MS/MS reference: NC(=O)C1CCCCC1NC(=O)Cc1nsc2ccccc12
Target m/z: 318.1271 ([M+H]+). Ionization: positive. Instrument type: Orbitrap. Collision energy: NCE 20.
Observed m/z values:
strong (>30%): 109.065 [C7H9O+] 301.101 [C16H17N2O2S+]
medium (5-30%): 175.033 [C9H7N2S+] 193.043 [C9H9N2OS+] 176.017 [C9H6NOS+]
weak (<5%): 81.070 [C6H9+] 126.091 [C7H12NO+]
